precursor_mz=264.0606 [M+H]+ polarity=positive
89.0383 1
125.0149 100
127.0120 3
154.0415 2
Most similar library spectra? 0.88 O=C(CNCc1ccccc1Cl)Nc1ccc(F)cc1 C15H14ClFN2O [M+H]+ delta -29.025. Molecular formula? C14H14ClNS. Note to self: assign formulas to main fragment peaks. 125.0149 C7H6Cl+. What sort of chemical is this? Organoheterocyclic compounds > Thienopyridines. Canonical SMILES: c1(Cl)ccccc1CN1CCc2sccc2C1. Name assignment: ticlopidine. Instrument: Orbitrap ID-X. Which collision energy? 60% (normalized).
